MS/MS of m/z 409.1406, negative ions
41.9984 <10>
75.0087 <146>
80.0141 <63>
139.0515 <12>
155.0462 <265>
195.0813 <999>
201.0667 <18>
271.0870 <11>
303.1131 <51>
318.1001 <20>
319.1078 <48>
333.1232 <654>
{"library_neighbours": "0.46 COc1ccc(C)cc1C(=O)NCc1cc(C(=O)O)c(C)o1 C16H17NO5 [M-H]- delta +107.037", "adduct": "[M-H]-", "formula": "C22H22N2O6", "rdbe": "13", "name": "Darusentan", "smiles": "COc1cc(OC)nc(OC(C(=O)O)C(OC)(c2ccccc2)c2ccccc2)n1", "instrument": "Orbitrap ID-X", "collision_energy": "NCE 20%"}
